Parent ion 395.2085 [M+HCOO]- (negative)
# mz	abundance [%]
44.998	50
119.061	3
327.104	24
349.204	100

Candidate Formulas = C13H27F5N4O (-0.6 ppm), C21H26N4O (-1.0 ppm), C18H35FOS2 (-3.0 ppm), C14H23FN10 (+3.4 ppm), C18H27FN4O2 (-4.3 ppm); 13 CHNOPSFCl formulas within 5 ppm
Formula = C21H26N4O
Fragments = 349.204 C21H25N4O-; 119.061 C7H7N2-
Neutral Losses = CH2O2 (formic acid from the adduct) to 349.204
Smiles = O=C(NC1CCc2nc[nH]c2C1)NC1C2CCC1Cc1ccccc1C2
Instrument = Orbitrap ID-X
Collision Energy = NCE 20
